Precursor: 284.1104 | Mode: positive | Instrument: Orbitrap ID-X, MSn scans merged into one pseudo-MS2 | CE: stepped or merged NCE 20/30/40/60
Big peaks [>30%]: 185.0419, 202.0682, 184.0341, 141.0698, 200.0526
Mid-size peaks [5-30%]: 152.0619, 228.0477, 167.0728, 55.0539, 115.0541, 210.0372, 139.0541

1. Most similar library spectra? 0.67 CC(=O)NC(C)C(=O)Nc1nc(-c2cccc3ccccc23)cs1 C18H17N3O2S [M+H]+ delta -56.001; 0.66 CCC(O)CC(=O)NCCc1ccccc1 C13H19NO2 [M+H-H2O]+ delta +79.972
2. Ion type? [M+H-H2O]+
3. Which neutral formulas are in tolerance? C17H19NO2S (+0.1 ppm), C11H25Cl2N3S (-3.1 ppm), C10H22ClFN3O2P (+4.9 ppm); 18 CHNOPSFCl formulas within 5 ppm
4. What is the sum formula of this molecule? C17H19NO2S
5. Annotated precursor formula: C17H18NOS+
6. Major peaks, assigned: 202.0682 C12H12NS+, 185.0419 C12H9S+, 184.0341 C12H8S+
7. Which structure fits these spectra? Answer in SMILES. O=C(CC1CC1)NCC(O)c1ccc(-c2cccs2)cc1
8. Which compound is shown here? 2-cyclopropyl-N-{2-hydroxy-2-[4-(thiophen-2-yl)phenyl]ethyl}acetamide
